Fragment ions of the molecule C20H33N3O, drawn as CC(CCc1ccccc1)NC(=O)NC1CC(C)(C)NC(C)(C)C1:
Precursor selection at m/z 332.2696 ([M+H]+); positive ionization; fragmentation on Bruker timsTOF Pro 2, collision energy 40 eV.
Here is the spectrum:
81.070 18 C6H9+
84.081 100 C5H10N+
91.055 17 C7H7+
123.118 38 C9H15+
179.050 21
214.019 69
216.016 52
244.030 98
Collision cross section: 182.3
